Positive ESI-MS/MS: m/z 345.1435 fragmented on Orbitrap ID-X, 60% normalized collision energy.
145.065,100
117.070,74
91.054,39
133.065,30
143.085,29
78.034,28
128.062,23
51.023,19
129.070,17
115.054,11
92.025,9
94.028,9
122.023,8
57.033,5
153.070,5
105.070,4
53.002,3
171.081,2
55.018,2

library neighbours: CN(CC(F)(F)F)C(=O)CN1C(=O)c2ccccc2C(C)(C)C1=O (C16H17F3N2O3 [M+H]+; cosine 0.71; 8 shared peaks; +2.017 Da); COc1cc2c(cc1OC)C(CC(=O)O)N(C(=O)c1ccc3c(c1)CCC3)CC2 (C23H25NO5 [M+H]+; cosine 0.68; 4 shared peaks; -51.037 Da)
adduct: [M+NH4]+
formula: C18H17NO5
name: 3BDO
smiles: O=C1OC(COc2ccccc2[N+](=O)[O-])CC1Cc1ccccc1
